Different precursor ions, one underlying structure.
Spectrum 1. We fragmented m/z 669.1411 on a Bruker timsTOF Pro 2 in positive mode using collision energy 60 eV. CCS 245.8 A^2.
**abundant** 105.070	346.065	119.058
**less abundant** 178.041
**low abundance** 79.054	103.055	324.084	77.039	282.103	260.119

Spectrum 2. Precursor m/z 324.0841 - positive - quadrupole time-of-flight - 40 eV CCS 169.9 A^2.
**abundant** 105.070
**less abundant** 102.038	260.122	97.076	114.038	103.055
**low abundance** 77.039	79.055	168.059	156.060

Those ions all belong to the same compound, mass 323.0759 from 669.1411 as [2M+Na]+; 323.0768 from 324.0841 as [M+H]+.
Elemental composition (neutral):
C14H17N3O2S2
Which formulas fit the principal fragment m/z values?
from the [2M+Na]+ precursor, 346.065 C14H17N3NaO2S2+; 178.041 C6H9N3NaS+; 105.070 C8H9+
Any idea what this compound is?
2-[(2-methylphenyl)methanesulfonyl]-5-(pyrrolidin-1-yl)-1,3,4-thiadiazole
Enter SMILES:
Cc1ccccc1CS(=O)(=O)c1nnc(N2CCCC2)s1
